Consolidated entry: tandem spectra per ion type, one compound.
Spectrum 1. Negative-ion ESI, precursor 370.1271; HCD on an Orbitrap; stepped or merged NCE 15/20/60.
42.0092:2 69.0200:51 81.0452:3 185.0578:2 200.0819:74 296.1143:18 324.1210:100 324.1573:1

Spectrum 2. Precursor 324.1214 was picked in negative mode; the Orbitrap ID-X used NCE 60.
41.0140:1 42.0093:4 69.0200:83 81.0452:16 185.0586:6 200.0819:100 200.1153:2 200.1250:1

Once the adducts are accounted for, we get 325.1289 from 370.1271 as [M+HCOO]-, 325.1287 from 324.1214 as [M-H]-.
Q: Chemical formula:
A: C15H15N7O2
Q: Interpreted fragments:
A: from the [M-H]- precursor, 200.0819 C11H10N3O-, 81.0452 C4H5N2-, 69.0200 CHN4-
Q: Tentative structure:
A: Cn1ccnc1C(=O)c1ccc(NC(=O)CCn2cnnn2)cc1
